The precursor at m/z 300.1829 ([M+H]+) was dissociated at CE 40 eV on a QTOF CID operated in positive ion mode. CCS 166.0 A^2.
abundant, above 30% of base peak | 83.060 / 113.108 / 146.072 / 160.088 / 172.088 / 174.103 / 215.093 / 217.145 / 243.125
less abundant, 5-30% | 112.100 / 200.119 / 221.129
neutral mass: 299.1746
precursor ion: C16H22N5O+
formula: C16H21N5O
groups: aniline nitrogen; urea; benzene ring; imidazole
smiles: O=C(NC1CC1)N1CCCN(c2nc3ccccc3[nH]2)CC1
